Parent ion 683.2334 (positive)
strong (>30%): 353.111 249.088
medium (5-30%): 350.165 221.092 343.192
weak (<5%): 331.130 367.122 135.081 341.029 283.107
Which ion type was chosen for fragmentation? [2M+Na]+
Formula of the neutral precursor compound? C17H18N2O5
Suggested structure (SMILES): Cc1ccc(C2CCCN2C(=O)COc2ccc([N+](=O)[O-])cc2)o1
MS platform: Bruker timsTOF Pro 2
Which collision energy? 40 eV
CCS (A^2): 236.8
